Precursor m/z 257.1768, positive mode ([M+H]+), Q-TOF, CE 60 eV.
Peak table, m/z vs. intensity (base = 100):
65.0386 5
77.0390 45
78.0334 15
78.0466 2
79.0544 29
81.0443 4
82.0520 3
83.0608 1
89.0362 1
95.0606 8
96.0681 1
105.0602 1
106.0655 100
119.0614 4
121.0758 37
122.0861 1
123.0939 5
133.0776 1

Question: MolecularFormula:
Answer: C15H20N4
Question: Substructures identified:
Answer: secondary amine, pyridine, imidazole
Question: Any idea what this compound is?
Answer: ({5H,6H,7H,8H-imidazo[1,2-a]pyridin-6-yl}methyl)[(2-methylpyridin-3-yl)methyl]amine
Question: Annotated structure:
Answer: Cc1ncccc1CNCC1CCc2nccn2C1
